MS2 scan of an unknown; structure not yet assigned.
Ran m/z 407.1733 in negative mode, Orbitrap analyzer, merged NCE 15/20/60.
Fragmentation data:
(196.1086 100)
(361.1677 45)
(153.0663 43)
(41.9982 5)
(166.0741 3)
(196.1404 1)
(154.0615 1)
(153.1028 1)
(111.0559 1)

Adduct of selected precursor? [M+HCOO]-
Determine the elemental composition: C18H23FN4O3
Structure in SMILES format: CCc1ccc(NC(=O)N2CCC3(C2)NC(=O)N(C(C)C)C3=O)cc1F
